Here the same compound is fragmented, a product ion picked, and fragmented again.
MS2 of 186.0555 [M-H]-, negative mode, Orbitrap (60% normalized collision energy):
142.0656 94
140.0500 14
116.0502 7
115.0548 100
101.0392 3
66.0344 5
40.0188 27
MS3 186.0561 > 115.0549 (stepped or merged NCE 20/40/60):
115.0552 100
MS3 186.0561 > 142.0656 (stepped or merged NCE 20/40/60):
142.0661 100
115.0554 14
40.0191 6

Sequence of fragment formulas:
C11H8NO2- -(CO2)-> C10H8N-
Give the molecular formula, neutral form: C11H9NO2. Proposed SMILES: c1(-c2ccccc2)ccc(C(=O)O)[nH]1.
